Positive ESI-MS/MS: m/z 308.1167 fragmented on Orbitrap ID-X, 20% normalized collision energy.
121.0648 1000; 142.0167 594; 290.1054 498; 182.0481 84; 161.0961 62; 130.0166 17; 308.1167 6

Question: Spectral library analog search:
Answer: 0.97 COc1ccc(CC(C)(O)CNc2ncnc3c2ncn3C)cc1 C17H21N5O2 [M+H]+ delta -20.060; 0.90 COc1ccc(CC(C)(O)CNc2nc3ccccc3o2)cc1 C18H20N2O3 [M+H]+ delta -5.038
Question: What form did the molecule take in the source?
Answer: [M+H]+
Question: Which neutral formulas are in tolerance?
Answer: C7H20Cl2FN7O (+1.2 ppm), C15H18ClN3O2 (+2.2 ppm), C14H18N3O3P (+2.8 ppm); 21 CHNOPSFCl formulas within 5 ppm
Question: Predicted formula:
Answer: C15H18ClN3O2
Question: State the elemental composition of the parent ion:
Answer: C15H19ClN3O2+
Question: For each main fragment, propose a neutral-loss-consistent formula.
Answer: 290.1054 C15H17ClN3O+; 182.0481 C8H9ClN3+; 161.0961 C11H13O+; 142.0167 C5H5ClN3+; 121.0648 C8H9O+
Question: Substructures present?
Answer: alcohol; methoxy; benzene ring; pyrimidine; aryl chloride
Question: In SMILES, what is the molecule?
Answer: COc1ccc(CC(C)(O)CNc2ncc(Cl)cn2)cc1
